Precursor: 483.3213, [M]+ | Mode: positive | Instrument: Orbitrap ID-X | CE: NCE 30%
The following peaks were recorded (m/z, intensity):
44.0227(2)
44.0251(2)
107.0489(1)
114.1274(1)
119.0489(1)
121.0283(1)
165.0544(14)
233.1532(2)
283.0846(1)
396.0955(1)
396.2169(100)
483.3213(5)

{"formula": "C29H43N2O4+", "groups": "ester; amide; quaternary ammonium; benzene ring; long alkyl chain", "smiles": "CCCCCCCCOc1ccccc1C(=O)Nc1ccc(C(=O)OCC[N+](C)(CC)CC)cc1", "name": "Otilonium"}
